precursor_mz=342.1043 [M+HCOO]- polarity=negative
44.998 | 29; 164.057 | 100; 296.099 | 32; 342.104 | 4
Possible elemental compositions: C11H15N5O5 (-4.1 ppm), C15H15N5S (+4.3 ppm), C7H16F5N5S (+4.8 ppm); 17 CHNOPSFCl formulas within 5 ppm. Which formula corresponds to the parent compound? C11H15N5O5. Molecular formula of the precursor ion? C12H16N5O7-. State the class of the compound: Nucleosides, nucleotides, and analogues > Purine nucleosides. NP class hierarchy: Carbohydrates > Nucleosides > Purine nucleos(t)ides. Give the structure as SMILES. COc1nc(N)c2ncn(C3OC(CO)C(O)C3O)c2n1. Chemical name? Spongosine. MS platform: Orbitrap ID-X. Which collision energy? NCE 15%.
